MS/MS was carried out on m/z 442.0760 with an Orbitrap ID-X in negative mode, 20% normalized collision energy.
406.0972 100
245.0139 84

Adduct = [M+Cl]-
Neutral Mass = 407.1070
Formula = C19H22ClN3O3S
Smiles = O=C(NCCCc1ccccc1)Nc1ccc(Cl)c(N2CCCS2(=O)=O)c1
